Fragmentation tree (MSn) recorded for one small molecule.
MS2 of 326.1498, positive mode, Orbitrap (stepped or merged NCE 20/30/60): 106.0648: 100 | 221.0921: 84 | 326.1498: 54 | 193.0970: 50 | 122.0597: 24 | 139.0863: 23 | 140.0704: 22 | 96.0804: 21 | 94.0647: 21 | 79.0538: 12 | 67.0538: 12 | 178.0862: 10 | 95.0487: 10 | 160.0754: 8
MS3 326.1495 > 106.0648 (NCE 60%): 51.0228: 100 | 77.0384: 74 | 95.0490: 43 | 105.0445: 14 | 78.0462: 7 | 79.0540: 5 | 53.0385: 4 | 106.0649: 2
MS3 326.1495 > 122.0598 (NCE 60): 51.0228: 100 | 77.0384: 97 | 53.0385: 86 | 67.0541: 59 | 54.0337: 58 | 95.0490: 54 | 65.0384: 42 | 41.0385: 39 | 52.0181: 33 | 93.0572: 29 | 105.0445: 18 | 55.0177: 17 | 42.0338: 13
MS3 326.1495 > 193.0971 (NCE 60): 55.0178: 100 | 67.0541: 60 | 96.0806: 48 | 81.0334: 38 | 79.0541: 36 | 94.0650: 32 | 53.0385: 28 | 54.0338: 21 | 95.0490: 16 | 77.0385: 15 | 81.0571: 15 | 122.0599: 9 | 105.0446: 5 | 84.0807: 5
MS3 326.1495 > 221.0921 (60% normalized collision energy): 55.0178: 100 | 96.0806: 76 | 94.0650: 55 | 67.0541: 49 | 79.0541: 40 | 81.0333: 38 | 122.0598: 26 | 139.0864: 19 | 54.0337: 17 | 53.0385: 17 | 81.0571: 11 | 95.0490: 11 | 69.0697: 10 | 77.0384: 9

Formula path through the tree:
C18H20N3O3+ -(C11H12N2O3)-> C7H8N+
C18H20N3O3+ -(C11H12N2O2)-> C7H8NO+
C18H20N3O3+ -(C8H7NO)-> C10H13N2O2+
C18H20N3O3+ -(C7H7N)-> C11H13N2O3+
ADDUCT: [M+H]+
FORMULA: C18H19N3O3
SMILES: O=C(Nc1onc2c1CCCC2)C1CC(=O)N(c2ccccc2)C1
